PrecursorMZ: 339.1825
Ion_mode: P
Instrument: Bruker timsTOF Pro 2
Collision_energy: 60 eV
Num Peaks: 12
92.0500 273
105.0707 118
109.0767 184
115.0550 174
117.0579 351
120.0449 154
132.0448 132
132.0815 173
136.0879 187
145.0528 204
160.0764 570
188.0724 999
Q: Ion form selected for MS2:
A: [M+H]+
Q: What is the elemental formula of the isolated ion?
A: C19H23N4O2+
Q: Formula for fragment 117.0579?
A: C8H7N+
Q: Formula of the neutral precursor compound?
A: C19H22N4O2
Q: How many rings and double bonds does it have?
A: 11
Q: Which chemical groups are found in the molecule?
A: amide, benzene ring, pyrimidine
Q: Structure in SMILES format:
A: CC(C)(C)c1ncc(NC(=O)c2cccc(NC(=O)C3CC3)c2)cn1
